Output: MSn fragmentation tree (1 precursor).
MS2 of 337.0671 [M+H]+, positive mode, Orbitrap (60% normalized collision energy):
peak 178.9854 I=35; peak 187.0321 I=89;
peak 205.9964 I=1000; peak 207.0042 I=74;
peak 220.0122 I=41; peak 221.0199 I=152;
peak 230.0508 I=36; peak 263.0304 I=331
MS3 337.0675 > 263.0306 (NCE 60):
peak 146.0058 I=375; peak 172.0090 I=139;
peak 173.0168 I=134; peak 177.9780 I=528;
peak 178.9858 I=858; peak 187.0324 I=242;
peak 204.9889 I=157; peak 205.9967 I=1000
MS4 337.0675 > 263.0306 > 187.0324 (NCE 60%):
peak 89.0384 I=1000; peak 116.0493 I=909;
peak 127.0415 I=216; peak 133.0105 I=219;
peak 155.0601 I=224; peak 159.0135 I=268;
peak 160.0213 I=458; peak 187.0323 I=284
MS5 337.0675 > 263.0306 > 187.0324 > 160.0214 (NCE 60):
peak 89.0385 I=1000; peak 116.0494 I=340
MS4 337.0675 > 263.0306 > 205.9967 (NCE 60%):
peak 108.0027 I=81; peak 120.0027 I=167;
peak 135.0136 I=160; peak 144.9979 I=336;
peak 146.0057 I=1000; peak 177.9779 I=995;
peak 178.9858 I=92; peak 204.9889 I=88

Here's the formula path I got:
C15H17N2O3S2+ -(C3H6O2)-> C12H11N2OS2+ -(C2H4OS)-> C10H7N2S+ -(CHN)-> C9H6NS+
C15H17N2O3S2+ -(C3H6O2)-> C12H11N2OS2+ -(C3H5O)-> C9H6N2S2+
FORMULA: C15H16N2O3S2
NAME: ethyl 4-[(2-oxopropyl)sulfanyl]-6,7-dihydro-5H-cyclopenta[4,5]thieno[2,3-d]pyrimidine-5-carboxylate
SMILES: CCOC(=O)C1CCc2sc3ncnc(SCC(C)=O)c3c21
